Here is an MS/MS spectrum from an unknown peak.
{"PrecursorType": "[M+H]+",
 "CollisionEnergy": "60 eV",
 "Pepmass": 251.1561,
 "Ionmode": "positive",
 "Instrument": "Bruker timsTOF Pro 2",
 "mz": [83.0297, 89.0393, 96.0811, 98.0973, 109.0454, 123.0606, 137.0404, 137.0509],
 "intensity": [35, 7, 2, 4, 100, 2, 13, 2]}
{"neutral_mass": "250.1481", "fragments": "137.0404 C8H6FO+, 109.0454 C7H6F+, 98.0973 C6H12N+", "formula": "C14H19FN2O", "rdbe": "6", "smiles": "Cc1ccc(C(=O)NC2CNCCC2C)cc1F", "name": "3-fluoro-4-methyl-N-(4-methylpiperidin-3-yl)benzamide"}
